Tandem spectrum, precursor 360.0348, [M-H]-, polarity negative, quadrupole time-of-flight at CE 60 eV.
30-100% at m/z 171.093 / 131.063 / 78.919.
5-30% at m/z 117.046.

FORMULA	C16H16BrN3O2
NAME	N-[(1S)-1-(1H-1,3-benzodiazol-2-yl)-2-methylpropyl]-5-bromofuran-2-carboxamide
SMILES	CC(C)C(NC(=O)c1ccc(Br)o1)c1nc2ccccc2[nH]1
